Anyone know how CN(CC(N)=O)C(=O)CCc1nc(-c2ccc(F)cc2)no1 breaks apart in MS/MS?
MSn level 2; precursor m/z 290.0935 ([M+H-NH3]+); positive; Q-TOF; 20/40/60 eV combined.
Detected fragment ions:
m/z 75.0231 | relInt 6
m/z 95.0296 | relInt 30
m/z 137.0512 | relInt 48
m/z 148.0561 | relInt 61
m/z 163.0668 | relInt 9
m/z 174.0358 | relInt 6
m/z 191.0620 | relInt 99
m/z 219.0572 | relInt 100
Ion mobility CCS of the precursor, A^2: 165.2
